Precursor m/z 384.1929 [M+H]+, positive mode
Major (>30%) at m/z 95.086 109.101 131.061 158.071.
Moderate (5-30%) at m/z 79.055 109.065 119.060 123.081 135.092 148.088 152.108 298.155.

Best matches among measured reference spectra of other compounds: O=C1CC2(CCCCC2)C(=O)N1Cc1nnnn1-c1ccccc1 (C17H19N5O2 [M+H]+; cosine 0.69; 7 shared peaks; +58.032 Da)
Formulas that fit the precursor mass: C21H25N3O4 (+2.9 ppm), C11H23F2N9O4 (+4.0 ppm), C18H27ClFN5O (-8.3 ppm); 66 CHNOPSFCl formulas within 10 ppm
Elemental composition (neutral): C21H25N3O4
How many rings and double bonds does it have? 11
Enter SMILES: CC1CC(=O)Nc2ccccc2N1C(=O)CN1C(=O)CC2(CCCCC2)C1=O
Instrument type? Bruker timsTOF Pro 2
Energy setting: 60 eV
CCS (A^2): 201.8
